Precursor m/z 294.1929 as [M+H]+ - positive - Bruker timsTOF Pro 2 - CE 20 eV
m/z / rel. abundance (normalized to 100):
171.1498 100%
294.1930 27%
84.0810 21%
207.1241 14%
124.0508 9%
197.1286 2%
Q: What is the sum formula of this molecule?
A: C14H23N5O2
Q: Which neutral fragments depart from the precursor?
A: C4H9NO (morpholine) to 207.1241
Q: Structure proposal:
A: Cn1nccc1NC(=O)N1CCCC1CN1CCOCC1
